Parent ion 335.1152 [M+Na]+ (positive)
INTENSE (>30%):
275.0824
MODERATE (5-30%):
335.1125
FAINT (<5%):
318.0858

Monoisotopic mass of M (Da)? 312.1256
Formula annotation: C13H20N4O3S
Fragmentation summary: 275.0824 C12H16N2NaO2S+
Structural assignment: CCCc1cc(O)nc(SC(C(=O)NC(N)=O)C(C)C)n1
Compound: {2-[(4-hydroxy-6-propylpyrimidin-2-yl)sulfanyl]-3-methylbutanoyl}urea
Which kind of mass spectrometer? Bruker timsTOF Pro 2
Energy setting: 20 eV
CCS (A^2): 181.8
